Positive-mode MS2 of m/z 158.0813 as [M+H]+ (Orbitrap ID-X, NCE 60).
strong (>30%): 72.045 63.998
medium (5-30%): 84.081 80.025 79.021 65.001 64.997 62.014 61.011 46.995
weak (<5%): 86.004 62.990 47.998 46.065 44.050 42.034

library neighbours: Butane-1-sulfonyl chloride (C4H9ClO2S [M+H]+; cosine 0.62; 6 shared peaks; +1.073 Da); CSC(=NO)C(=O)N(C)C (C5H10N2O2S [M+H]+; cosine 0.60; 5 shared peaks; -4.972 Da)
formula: C7H11NO3
precursor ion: C7H12NO3+
fragments: 84.081 C5H10N+, 72.045 C3H6NO+, 42.034 C2H4N+
groups: carboxylic acid; amide
smiles: CN(C)C(=O)C1CC1C(=O)O
